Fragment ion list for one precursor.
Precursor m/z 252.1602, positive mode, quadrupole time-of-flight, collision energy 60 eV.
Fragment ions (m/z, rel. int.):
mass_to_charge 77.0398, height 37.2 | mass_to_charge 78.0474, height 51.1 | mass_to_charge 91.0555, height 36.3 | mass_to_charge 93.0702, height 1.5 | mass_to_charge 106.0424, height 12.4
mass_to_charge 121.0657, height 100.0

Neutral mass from [M+H]+: 252.1602 - 1.0073 = 251.1529 Da.
Q: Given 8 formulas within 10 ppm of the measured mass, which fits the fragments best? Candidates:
C7H21N7OS +0.4 ppm, 47%
C11H22FNO4 -1.4 ppm, 99%
C14H21NO3 +3.1 ppm, 100%
C12H18FN5 -6.8 ppm, 53%
C7H18FN7O2 +9.2 ppm, 99%
best_formula=C14H21NO3 ppm_error=+3.1 rdbe=5
Which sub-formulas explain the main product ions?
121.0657 C8H9O+, loss of C6H13NO2; methoxybenzyl
106.0424 C7H6O+, loss of C7H16NO2
91.0555 C7H7+, loss of C7H15NO3; benzyl/tropylium
78.0474 C6H6+, loss of C8H16NO3
77.0398 C6H5+, loss of C8H17NO3; phenyl
Substructure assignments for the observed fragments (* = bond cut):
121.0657 *Cc1ccc(OC)cc1
106.0424 *c1ccc(OC)cc1
91.0555 *Cc1ccc(*)cc1
78.0474 *c1ccc(*)cc1
Result: 4-({[(4-methoxyphenyl)methyl]amino}methyl)oxan-4-ol | C14H21NO3 | COc1ccc(CNCC2(O)CCOCC2)cc1
